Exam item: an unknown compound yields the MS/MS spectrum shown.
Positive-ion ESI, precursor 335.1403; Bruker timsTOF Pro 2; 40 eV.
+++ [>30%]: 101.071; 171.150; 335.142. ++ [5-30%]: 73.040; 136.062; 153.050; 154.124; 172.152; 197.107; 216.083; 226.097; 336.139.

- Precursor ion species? [M+Na]+
- Based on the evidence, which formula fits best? C15H24N2O3S
- Predicted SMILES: CC(C)C(C)NC(=O)NCCCS(=O)(=O)c1ccccc1
